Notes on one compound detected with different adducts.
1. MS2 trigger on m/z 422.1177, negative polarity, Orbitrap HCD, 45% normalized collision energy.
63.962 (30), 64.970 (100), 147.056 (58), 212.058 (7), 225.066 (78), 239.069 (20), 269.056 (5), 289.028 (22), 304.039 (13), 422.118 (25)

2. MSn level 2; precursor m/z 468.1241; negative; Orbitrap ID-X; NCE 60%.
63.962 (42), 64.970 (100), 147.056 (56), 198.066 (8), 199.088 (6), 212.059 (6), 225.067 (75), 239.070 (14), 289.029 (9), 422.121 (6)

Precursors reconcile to 423.1250 from 422.1177 as [M-H]-, 423.1259 from 468.1241 as [M+HCOO]-.
What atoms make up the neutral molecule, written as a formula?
C22H21N3O4S
What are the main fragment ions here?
from the [M+HCOO]- precursor, 225.067 C13H9N2O2-; 199.088 C12H11N2O-; 64.970 HO2S-; 63.962 O2S-
Structure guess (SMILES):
c12ncccc1Oc1ccc(S(=O)(=O)NCc3ccc(C)c(C)c3)cc1C(=O)N2C
